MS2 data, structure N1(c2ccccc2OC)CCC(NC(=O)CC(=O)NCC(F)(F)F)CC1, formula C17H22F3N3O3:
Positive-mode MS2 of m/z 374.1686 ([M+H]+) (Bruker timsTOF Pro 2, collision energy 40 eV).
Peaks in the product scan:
strong (>30%): 190.123 [C12H16NO+] 136.076 [C8H10NO+]
medium (5-30%): 162.092 [C10H12NO+] 233.129 167.043 [C5H6F3N2O+] 121.053 174.092 [C11H12NO+] 175.099 [C11H13NO+] 251.101 [C10H14F3N2O2+] 275.140 [C15H19N2O3+] 188.108
weak (<5%): 134.061 [C8H8NO+] 120.045 148.076 135.068 [C8H9NO+] 133.053 207.149 [C12H19N2O+] 374.169 [C17H23F3N3O3+] 147.068 [C9H9NO+] 223.070 [C8H10F3N2O2+]
